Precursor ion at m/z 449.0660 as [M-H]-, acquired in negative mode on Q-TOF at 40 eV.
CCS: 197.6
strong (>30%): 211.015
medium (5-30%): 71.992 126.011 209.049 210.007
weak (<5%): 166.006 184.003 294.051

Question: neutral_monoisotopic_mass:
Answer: 450.0729
Question: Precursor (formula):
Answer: C20H16ClF2N4O2S-
Question: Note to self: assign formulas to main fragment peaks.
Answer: 211.015 C9H5F2N2S-; 209.049 C10H10ClN2O-
Question: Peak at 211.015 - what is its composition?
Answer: C9H5F2N2S-
Question: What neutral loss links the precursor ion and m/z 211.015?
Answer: C11H11ClN2O2
Question: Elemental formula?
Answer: C20H17ClF2N4O2S
Question: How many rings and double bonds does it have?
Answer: 13
Question: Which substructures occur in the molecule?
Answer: amide, tertiary amine, benzene ring, thiazole, aryl fluoride, aryl chloride
Question: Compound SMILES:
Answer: CN(CC(=O)Nc1nc(-c2ccc(F)c(F)c2)cs1)CC(=O)Nc1ccccc1Cl
